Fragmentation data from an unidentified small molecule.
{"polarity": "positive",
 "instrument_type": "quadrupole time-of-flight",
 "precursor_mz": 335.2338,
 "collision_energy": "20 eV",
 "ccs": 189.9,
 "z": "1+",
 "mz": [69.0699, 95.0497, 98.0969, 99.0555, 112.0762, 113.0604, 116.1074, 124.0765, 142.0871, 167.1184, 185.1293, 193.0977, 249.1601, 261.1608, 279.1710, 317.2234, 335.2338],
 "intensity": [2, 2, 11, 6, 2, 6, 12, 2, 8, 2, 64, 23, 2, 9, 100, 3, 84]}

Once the [M+H]+ adduct is accounted for, M = 335.2338 - 1.0073 = 334.2265 Da.
16 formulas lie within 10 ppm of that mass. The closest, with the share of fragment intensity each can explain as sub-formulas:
C12H30N8OS +0.6 ppm, 98%
C19H30N2O3 +2.6 ppm, 100%
C13H31N6O2P +5.7 ppm, 91%
C12H30N8OS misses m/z 113.0604; C19H30N2O3 gets it as C6H9O2+.
Fragment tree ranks C19H30N2O3 first (+2.6 ppm, RDBE 6).
Annotated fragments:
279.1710 C15H23N2O3+, loss of butene (C4H8)
261.1608 C15H21N2O2+, loss of C4H10O
193.0977 C10H13N2O2+, loss of C9H18O
185.1293 C9H17N2O2+, loss of C10H14O
142.0871 C7H12NO2+, loss of C12H19NO
116.1074 C6H14NO+, loss of C13H17NO2
113.0604 C6H9O2+, loss of C13H22N2O
99.0555 C4H7N2O+, loss of C15H24O2
98.0969 C6H12N+, loss of C13H19NO3
Q: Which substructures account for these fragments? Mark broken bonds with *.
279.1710 *c1ccccc1OCCNC(=O)N1CC(C(C)(C)O)C1
185.1293 *CCNC(=O)N1CC(C(C)(C)O)C1
142.0871 *C(=O)N1CC(C(C)(C)O)C1
116.1074 *N1CC(C(C)(C)O)C1
Formula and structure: C19H30N2O3; CC(C)(C)c1ccccc1OCCNC(=O)N1CC(C(C)(C)O)C1
